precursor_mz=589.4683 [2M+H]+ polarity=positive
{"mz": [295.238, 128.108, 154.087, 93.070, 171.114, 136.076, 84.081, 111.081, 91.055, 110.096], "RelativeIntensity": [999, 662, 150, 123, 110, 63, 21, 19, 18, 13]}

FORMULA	C17H30N2O2
FRAGMENTS	295.238 C17H31N2O2+, 171.114 C8H15N2O2+, 154.087 C8H12NO2+, 128.108 C7H14NO+, 93.070 C7H9+
DIAGNOSTIC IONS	84.081 = tetrahydropyridinium (piperidine type)
NAME	N-[(2R)-1-cyclohexylpropan-2-yl]-3-hydroxy-8-azabicyclo[3.2.1]octane-8-carboxamide
SMILES	CC(CC1CCCCC1)NC(=O)N1C2CCC1CC(O)C2
INSTRUMENT	Bruker timsTOF Pro 2
COLLISION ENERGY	60 eV
CCS	251.4
